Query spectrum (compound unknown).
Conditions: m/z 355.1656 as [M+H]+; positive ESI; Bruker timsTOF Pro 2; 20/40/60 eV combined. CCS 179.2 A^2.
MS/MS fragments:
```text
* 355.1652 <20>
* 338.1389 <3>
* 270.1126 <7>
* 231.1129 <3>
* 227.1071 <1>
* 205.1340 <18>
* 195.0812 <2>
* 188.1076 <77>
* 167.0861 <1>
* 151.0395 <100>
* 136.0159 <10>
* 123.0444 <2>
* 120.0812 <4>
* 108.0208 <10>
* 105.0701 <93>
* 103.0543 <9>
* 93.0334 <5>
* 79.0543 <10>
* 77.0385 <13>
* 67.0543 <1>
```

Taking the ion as [M+H]+, the neutral mass is 355.1656 - 1.0073 = 354.1583 Da.
67 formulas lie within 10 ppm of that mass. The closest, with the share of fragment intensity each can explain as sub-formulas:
C13H22N8O2S -0.9 ppm, 100%
C20H22N2O4 +1.0 ppm, 100%
C14H23N6O3P +3.9 ppm, 100%
C13H19FN8O3 +5.4 ppm, 100%
Parsimony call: C20H22N2O4 (+1.0 ppm, RDBE 11) beats C13H22N8O2S, which covers the fragments equally but needs more heteroatom kinds.
Given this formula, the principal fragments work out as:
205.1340 C12H17N2O+, loss of C8H6O3
188.1076 C12H14NO+, loss of C8H9NO3
151.0395 C8H7O3+, loss of C12H16N2O
105.0701 C8H9+, loss of C12H14N2O4
77.0385 C6H5+, loss of C14H18N2O4; phenyl
Identity: 2-hydroxy-3-methoxy-N-({3-[(2-oxopyrrolidin-1-yl)methyl]phenyl}methyl)benzamide, C20H22N2O4, structure COc1cccc(C(=O)NCc2cccc(CN3CCCC3=O)c2)c1O.
